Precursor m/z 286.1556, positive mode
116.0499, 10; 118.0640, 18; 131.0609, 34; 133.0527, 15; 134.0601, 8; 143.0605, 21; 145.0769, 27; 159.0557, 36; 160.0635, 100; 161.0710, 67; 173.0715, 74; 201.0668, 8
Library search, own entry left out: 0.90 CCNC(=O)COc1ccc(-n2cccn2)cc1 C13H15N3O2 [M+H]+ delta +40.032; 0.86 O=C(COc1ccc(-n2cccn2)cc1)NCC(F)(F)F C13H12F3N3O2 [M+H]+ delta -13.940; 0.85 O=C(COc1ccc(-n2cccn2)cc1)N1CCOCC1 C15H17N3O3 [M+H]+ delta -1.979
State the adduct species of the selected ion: [M+H]+
Q: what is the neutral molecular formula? C16H19N3O2
Precursor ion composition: C16H20N3O2+
Assign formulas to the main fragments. 173.0715 C10H9N2O+; 161.0710 C9H9N2O+; 160.0635 C9H8N2O+; 159.0557 C9H7N2O+; 145.0769 C9H9N2+; 143.0605 C9H7N2+; 131.0609 C8H7N2+; 118.0640 C8H8N+
Proposed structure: O=C(COc1ccc(-n2cccn2)cc1)NCC1CCC1
Instrument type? Bruker timsTOF Pro 2
CE: 40 eV
Collision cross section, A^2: 177.9
